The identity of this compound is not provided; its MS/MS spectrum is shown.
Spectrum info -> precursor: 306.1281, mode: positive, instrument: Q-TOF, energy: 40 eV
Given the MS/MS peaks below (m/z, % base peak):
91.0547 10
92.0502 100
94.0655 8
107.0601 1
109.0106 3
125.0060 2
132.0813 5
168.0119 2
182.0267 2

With [M+H]+ as the ion type, we get M = 306.1281 - 1.0073 = 305.1208.
42 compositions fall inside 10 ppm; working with C15H19N3O2S (+3.4 ppm; RDBE 8).
Annotated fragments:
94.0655 C6H8N+, loss of C9H12N2O2S
92.0502 C6H6N+, loss of C9H14N2O2S
91.0547 C7H7+, loss of C8H13N3O2S; benzyl/tropylium
Substructures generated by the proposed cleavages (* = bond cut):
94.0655 *Cc1cccnc1
92.0502 *Cc1cccnc1
91.0547 *Cc1ccccc1*
Hence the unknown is CN(C)S(=O)(=O)c1ccccc1CNCc1cccnc1, corresponding to C15H19N3O2S.
